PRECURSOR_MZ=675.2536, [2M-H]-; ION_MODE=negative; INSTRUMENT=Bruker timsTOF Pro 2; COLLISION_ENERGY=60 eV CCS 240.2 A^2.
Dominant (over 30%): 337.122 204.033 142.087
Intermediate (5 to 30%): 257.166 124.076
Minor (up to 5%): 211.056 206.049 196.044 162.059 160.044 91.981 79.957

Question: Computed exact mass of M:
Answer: 338.1300
Question: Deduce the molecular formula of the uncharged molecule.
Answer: C16H22N2O4S
Question: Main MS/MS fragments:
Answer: 204.033 C7H10NO4S-, 142.087 C7H12NO2-, 124.076 C7H10NO-
Question: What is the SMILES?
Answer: O=C(O)CCC1CCN(S(=O)(=O)N2CCc3ccccc3C2)C1
